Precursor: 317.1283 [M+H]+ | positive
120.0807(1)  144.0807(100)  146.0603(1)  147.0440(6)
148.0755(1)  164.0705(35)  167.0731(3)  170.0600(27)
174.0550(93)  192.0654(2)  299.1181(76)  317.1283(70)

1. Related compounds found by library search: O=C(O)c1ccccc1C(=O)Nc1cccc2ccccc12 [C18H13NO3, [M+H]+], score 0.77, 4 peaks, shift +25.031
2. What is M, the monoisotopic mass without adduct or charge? 316.1212
3. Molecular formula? C20H16N2O2
4. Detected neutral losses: H2O (water) to 299.1181
5. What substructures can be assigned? amide; benzene ring
6. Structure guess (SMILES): Cc1ccc2onc(CC(=O)Nc3ccc4ccccc4c3)c2c1
7. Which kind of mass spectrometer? Orbitrap ID-X
8. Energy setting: NCE 20
